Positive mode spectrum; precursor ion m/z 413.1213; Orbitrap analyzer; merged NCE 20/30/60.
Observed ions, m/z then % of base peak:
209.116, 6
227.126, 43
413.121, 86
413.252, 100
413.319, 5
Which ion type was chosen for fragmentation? [M+Na]+. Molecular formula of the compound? C20H22O8. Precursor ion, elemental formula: C20H22NaO8+. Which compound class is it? Isoflavonoids / Isoflavanquinones. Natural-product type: Shikimates and Phenylpropanoids; Lignans; Dibenzocyclooctadienes lignans. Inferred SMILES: c1(OC)c2c(cc(OC)c1OC)CC(C1=CC(=O)C(OC)=C(OC)C1=O)CO2. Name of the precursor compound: Abruquinone b. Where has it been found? Abrus precatorius.
